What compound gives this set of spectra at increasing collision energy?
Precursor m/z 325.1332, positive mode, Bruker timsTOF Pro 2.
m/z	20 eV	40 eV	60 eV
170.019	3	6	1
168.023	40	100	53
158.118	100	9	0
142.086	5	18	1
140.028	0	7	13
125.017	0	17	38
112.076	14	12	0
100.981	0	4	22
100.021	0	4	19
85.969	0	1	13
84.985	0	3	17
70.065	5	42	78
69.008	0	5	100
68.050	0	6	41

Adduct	[M+H]+
Formula	C14H20N4O3S
Smiles	CCOC(=O)CCN(C(=O)Nc1nnc(C2CC2)s1)C1CC1
